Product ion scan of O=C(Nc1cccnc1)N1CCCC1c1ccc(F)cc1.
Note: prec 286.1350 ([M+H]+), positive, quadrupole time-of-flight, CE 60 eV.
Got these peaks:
peak_list <- data.frame(mz = c(149.0767, 147.0607, 134.0534, 133.0457, 128.0626, 121.0405, 109.0456, 94.0294, 93.0453, 83.0296, 78.0341, 66.0342),
  rel = c(3, 2, 5, 2, 2, 100, 36, 6, 7, 2, 11, 3),
  label = c("C10H10F+", "C10H8F+", "C9H7F+", "C9H6F+", NA, "C6H5N2O+", "C7H6F+", "C5H4NO+", NA, NA, "C5H4N+", "C4H4N+"))
